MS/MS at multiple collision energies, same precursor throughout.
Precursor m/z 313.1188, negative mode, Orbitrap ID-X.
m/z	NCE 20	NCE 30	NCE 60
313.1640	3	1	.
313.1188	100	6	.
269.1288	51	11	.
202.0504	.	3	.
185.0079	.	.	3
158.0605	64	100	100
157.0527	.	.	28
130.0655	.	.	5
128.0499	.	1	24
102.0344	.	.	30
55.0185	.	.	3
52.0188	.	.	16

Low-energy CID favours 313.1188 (C17H17N2O4-), whereas high-energy CID favours 158.0605 (C10H8NO-).
Which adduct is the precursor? [M-H]-. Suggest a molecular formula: C17H18N2O4. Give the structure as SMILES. Cn1c(C(=O)N2CCCC(C(=O)O)C2)cc(=O)c2ccccc21.
